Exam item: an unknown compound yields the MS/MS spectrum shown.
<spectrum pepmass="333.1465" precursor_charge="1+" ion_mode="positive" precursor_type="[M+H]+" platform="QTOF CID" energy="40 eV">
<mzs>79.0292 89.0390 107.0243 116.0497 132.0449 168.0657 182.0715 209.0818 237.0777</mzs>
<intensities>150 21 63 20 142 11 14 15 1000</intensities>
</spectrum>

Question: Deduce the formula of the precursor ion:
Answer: C18H17N6O+
Question: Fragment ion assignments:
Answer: 237.0777 C13H9N4O+, 79.0292 C4H3N2+
Question: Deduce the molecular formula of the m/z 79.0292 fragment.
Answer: C4H3N2+
Question: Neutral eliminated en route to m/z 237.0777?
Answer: C5H8N2
Question: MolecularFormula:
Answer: C18H16N6O
Question: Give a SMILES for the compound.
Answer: c1cncc(-c2nc(-c3cccc(Cn4nc(C)cc4C)c3)no2)n1
Question: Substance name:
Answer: 2-(3-{3-[(3,5-dimethyl-1H-pyrazol-1-yl)methyl]phenyl}-1,2,4-oxadiazol-5-yl)pyrazine
